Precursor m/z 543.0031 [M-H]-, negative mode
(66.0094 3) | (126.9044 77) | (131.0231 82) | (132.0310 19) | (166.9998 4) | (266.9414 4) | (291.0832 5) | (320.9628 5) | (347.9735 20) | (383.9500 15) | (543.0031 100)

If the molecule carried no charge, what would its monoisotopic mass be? 544.0123
Which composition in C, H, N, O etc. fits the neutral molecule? C18H18ClIN6O4
Identify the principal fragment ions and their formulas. 291.0832 C11H11N6O4-; 166.9998 C5H2ClN5-; 132.0310 C5H2N5-; 131.0231 C5HN5-; 126.9044 I-
Which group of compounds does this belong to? Nucleosides, nucleotides, and analogues > Purine nucleosides
Annotated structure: c1(NCc2cccc(I)c2)nc(Cl)nc2c1ncn2C1OC(C(=O)NC)C(O)C1O
Compound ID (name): 2-Cl-IB-Meca
Instrument: Orbitrap ID-X
Energy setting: NCE 20/45/60 merged
